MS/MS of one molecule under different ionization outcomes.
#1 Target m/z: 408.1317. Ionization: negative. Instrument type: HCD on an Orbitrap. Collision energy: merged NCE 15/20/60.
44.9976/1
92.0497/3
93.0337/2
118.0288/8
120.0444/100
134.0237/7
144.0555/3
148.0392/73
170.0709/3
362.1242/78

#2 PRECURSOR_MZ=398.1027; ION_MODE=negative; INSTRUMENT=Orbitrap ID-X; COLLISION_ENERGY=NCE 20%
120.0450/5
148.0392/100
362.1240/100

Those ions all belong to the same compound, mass 363.1335 from 408.1317 as [M+HCOO]-; 363.1333 from 398.1027 as [M+Cl]-.
- Which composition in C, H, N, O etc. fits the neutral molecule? C19H17N5O3
- Main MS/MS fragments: from the [M+Cl]- precursor, 120.0450 C7H6NO-
- Top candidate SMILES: Cn1nc(-c2cccnc2)cc1CNC(=O)Cn1c(=O)oc2ccccc21
